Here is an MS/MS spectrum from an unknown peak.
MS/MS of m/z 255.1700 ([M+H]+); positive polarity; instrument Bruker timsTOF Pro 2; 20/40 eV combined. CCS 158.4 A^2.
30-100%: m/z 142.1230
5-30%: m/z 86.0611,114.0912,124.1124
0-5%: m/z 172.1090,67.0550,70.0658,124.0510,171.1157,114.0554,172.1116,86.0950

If [M+H]+ is correct, the neutral compound is 255.1700 - 1.0073 = 254.1627 Da.
formula_candidates=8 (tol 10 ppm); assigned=C13H22N2O3; error=-1.3 ppm; rdbe=4
My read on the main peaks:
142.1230 C8H16NO+, loss of C5H7NO2
124.1124 C8H14N+, loss of C5H9NO3
114.0912 C6H12NO+, loss of C7H11NO2
86.0611 C4H8NO+, loss of C9H15NO2
Cleaved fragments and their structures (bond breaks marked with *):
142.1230 *N1CC(C)OC2(CCC2)C1
86.0611 *C(C)NC(C)=O
Everything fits CC(=O)NC(C)C(=O)N1CC(C)OC2(CCC2)C1, a C13H22N2O3 molecule.
